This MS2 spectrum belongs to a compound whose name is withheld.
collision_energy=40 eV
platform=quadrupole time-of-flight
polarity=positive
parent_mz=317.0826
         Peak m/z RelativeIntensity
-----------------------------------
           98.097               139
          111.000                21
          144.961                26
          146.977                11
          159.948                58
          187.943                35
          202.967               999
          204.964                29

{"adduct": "[M+H]+", "formula": "C14H18Cl2N2O2", "smiles": "COc1cc(Cl)c(Cl)cc1C(=O)NC1CC(N(C)C)C1"}
